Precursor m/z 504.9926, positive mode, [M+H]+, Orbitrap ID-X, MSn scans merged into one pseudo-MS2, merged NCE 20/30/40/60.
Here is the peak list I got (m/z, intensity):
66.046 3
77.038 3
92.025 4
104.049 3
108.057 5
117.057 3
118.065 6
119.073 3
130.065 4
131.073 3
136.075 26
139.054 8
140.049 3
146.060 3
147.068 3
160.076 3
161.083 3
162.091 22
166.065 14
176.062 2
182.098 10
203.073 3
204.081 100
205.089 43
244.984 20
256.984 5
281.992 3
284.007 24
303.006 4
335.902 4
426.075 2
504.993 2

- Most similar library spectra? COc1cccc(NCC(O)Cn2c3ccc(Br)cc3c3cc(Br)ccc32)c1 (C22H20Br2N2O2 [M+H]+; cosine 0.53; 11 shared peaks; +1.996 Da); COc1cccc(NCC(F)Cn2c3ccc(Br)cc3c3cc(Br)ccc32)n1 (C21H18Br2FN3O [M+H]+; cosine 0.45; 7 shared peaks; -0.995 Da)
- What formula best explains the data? C22H19Br2FN2O
- Elemental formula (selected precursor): C22H20Br2FN2O+
- Major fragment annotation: 284.007 C15H11BrN+; 162.091 C10H12NO+; 136.075 C8H10NO+
- Identify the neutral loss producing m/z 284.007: C7H9BrFNO
- SMILES: c1cc(Br)cc2c3cc(Br)ccc3n(CC(F)CNc3cccc(OC)c3)c12
- Compound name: P7C3-A20
